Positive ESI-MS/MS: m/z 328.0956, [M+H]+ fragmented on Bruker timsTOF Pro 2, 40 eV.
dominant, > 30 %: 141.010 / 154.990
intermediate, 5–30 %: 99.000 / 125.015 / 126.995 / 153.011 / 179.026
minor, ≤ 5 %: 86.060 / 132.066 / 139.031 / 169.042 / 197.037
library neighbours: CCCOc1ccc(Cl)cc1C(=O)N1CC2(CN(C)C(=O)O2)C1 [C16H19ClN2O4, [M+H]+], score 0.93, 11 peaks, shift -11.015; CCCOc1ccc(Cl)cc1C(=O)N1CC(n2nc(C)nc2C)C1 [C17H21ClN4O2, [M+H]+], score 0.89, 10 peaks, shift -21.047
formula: C15H18ClNO5
smiles: CCCOc1ccc(Cl)cc1C(=O)N1CCOC(C(=O)O)C1
